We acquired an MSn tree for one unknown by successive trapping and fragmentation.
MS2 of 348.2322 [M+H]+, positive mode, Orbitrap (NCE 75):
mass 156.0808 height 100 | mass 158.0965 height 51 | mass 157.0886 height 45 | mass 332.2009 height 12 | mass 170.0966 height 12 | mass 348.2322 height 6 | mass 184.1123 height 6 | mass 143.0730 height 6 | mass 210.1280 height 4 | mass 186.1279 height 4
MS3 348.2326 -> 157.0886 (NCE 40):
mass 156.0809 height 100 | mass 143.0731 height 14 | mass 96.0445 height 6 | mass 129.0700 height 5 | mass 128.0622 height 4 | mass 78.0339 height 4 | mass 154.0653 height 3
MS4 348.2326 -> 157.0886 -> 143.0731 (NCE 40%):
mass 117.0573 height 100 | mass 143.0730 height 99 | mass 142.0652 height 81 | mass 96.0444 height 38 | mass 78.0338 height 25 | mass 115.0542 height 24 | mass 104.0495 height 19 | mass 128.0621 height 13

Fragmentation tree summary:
C24H30NO+ -(C13H19O)-> C11H11N+ -(CH2)-> C10H9N+
1. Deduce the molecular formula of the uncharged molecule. C24H29NO
2. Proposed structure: CC12CCC(=O)C=C1CCC1C2CCC2(C)C(c3cccnc3)=CCC12
